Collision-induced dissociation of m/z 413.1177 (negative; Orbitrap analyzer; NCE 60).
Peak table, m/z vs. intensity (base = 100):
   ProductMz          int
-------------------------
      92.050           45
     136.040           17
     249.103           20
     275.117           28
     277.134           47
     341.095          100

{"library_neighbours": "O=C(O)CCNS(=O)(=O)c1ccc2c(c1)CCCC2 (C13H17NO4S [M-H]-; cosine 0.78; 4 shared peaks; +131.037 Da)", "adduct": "[M-H]-", "formula": "C21H22N2O5S", "fragments": "341.095 C18H17N2O3S-, 136.040 C7H6NO2-, 92.050 C6H6N-", "smiles": "CCOC(=O)c1ccccc1NS(=O)(=O)c1cc2c3c(c1)CCC(=O)N3CCC2"}
